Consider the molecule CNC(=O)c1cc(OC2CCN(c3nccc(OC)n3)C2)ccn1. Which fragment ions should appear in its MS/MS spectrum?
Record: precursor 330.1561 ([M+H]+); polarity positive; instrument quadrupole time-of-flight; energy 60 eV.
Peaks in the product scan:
{"masses": [178.098, 148.052, 135.056, 109.077, 109.040, 107.061, 94.030, 78.035], "heights": [34, 25, 16, 26, 100, 21, 44, 28], "ann": ["C9H12N3O+", "C7H6N3O+", "C7H7N2O+", "C6H9N2+", "C5H5N2O+", "C6H7N2+", "C5H4NO+", "C5H4N+"]}
CCS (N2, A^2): 171.9
